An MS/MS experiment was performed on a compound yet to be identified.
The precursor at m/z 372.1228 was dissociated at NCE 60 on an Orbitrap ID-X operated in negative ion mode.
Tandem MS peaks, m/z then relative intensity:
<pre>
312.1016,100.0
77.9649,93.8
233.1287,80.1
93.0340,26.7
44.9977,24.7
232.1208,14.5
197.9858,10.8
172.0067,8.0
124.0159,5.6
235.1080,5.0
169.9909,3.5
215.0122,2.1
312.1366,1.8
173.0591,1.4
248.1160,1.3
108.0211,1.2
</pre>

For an [M+HCOO]- ion, the uncharged species has mass 372.1228 - 44.9982 = 327.1246 Da.
How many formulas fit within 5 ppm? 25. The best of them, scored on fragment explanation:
C9H22ClN7O2S +0.5 ppm, 96%
C17H18ClN5 -1.5 ppm, 72%
C15H22FN3S2 +2.1 ppm, 90%
C14H21N3O4S -2.1 ppm, 100%
C12H15F2N7O2 -2.8 ppm, 72%
Top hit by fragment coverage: C14H21N3O4S [-2.1 ppm, RDBE 6]
Major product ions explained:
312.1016 C13H18N3O4S-, loss of C2H4O2
233.1287 C13H17N2O2-, loss of C2H5NO4S
197.9858 C7H4NO4S-, loss of C8H18N2O2
172.0067 C6H6NO3S-, loss of C9H16N2O3
169.9909 C6H4NO3S-, loss of C9H18N2O3
93.0340 C6H5O-, loss of C9H17N3O5S
77.9649 NO2S-, loss of C15H22N2O4
Fragmentation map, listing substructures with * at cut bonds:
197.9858 *Oc1ccc(S(N)(=O)=O)cc1C(*)=O
172.0067 *Oc1ccc(S(N)(=O)=O)cc1*
169.9909 *Oc1ccc(S(N)(=O)=O)cc1*
77.9649 *S(N)(=O)=O
Output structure N1(C)CCC(NC(=O)c2cc(S(N)(=O)=O)ccc2OC)CC1, formula C14H21N3O4S.
